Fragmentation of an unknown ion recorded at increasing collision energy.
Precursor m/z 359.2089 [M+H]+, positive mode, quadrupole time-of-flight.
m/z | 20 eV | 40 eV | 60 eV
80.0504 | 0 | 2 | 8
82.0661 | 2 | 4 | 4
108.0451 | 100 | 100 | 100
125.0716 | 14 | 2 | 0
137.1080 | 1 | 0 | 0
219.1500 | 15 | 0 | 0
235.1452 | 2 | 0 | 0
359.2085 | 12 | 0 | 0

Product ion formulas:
219.1500 C13H19N2O+, 125.0716 C6H9N2O+, 108.0451 C6H6NO+
Neutral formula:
C19H26N4O3
Q: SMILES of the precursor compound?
Cn1ccc(C(=O)NC2(c3noc(C4CCCO4)n3)CCCCCC2)c1
